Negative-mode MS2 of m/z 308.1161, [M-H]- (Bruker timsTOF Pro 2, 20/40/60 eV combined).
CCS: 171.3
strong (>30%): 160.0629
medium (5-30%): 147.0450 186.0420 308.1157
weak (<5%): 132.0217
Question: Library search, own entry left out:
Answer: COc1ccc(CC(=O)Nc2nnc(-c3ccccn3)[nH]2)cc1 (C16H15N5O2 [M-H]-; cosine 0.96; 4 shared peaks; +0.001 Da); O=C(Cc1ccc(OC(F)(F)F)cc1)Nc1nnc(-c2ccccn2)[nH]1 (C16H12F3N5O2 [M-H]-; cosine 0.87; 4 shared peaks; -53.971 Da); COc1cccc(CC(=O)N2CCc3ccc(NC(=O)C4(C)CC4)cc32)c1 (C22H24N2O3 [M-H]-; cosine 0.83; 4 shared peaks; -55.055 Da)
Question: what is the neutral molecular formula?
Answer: C16H15N5O2
Question: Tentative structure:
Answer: c1ccc(-c2nnc(NC(=O)Cc3cccc(OC)c3)[nH]2)nc1
